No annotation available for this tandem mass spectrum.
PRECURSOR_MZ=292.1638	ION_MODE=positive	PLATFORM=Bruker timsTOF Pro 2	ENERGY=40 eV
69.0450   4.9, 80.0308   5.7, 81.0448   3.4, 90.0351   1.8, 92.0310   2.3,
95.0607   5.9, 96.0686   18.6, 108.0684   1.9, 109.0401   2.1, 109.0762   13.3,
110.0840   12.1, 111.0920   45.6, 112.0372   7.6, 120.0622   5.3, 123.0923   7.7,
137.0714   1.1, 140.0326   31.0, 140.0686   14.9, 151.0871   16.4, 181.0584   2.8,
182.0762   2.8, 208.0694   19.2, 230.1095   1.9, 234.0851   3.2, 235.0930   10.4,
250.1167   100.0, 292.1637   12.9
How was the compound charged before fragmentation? [M+H]+. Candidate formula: C13H20F3N3O. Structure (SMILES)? CC(C)c1nccn1CC(=O)N(CC(F)(F)F)C(C)C.
